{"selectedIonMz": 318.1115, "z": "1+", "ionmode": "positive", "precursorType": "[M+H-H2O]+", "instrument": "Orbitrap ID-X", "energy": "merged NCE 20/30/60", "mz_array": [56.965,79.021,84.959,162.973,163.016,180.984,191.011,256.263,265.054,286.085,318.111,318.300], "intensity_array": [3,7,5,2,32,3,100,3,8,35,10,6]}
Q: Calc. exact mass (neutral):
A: 335.1145
Q: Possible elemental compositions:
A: C15H17F4NO3 (+1.0 ppm), C15H26ClNOS2 (+1.1 ppm), C10H19Cl2N9 (+2.2 ppm); 35 CHNOPSFCl formulas within 5 ppm
Q: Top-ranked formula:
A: C15H17F4NO3
Q: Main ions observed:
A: 286.085 C14H12F4NO+; 191.011 C8H3F4O+; 163.016 C7H3F4+
Q: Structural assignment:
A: COCC1(O)CCN(C(=O)c2cc(C(F)(F)F)ccc2F)CC1
